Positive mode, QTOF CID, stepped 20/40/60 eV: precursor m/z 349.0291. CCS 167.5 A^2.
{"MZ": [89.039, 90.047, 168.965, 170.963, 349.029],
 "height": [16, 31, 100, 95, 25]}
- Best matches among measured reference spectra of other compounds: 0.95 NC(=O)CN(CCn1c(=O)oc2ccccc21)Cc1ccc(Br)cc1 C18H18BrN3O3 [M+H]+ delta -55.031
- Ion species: [M+H]+
- Molecular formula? C14H13BrN4O2
- How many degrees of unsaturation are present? 10
- Top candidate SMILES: Cn1c(=O)c2c(ncn2Cc2ccccc2Br)n(C)c1=O
